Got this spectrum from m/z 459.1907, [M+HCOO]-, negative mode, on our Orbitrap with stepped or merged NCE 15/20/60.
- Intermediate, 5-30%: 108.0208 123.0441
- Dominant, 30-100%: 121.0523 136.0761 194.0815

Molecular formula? C26H26N2O3. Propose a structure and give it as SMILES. COc1ccc(OCC(=O)N(C)C(c2ccc(C)cc2)c2c[nH]c3ccccc23)cc1.
